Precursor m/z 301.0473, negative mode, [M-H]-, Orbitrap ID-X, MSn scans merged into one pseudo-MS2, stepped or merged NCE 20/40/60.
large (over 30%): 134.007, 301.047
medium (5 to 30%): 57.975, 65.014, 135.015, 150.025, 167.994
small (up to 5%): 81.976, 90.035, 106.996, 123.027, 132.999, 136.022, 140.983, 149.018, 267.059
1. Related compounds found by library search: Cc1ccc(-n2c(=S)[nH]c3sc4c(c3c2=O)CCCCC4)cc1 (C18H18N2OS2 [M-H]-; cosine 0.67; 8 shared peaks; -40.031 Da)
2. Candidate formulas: C15H14N2OS2 (-0.6 ppm), C20H8F2O (+0.8 ppm), C7H7F5N6O2 (-1.6 ppm), C10H17F2O4PS (-2.5 ppm), C11H14ClF3O4 (+4.3 ppm); 31 CHNOPSFCl formulas within 5 ppm
3. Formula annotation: C15H14N2OS2
4. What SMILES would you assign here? Cc1sc2[nH]c(=S)n(Cc3ccccc3)c(=O)c2c1C
